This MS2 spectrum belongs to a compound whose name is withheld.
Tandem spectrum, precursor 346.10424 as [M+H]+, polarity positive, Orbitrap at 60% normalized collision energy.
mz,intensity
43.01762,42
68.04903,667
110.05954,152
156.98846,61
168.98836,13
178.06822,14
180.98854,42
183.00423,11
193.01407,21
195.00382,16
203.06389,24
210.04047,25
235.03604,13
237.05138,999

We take [M+H]+, so the intact neutral weighs 346.10424 - 1.0073 = 345.0970 Da.
Elemental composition C17H19N3OS2 (0.0 ppm, RDBE 10), picked from 38 formulas within 5 ppm.
Product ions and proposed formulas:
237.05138 C11H13N2S2+, loss of C6H7NO
180.98854 C7H5N2S2+, loss of C10H15NO
110.05954 C6H8NO+, loss of C11H12N2S2
68.04903 C4H6N+, loss of C13H14N2OS2
Interpreted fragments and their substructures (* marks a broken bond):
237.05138 *Sc1ncnc2sc3c(c12)CCCCC3
110.05954 *Cc1c(C)noc1C
Record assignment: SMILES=Cc1noc(C)c1CSc1ncnc2sc3c(c12)CCCCC3; formula=C17H19N3OS2
Similar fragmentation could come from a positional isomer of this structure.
